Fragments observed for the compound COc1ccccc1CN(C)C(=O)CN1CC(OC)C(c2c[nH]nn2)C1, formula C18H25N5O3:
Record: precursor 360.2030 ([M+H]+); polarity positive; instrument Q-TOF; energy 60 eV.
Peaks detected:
above 30% of base peak: 91.0550 / 181.1094
5-30%: 80.0505 / 86.0606 / 92.0522 / 93.0707 / 94.0659 / 107.0610 / 108.0693 / 121.0658 / 121.0770 / 149.0831
below 5%: 77.0389 / 78.0342 / 95.0373 / 109.0527 / 109.0768 / 138.0672
Ion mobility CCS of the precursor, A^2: 186.9
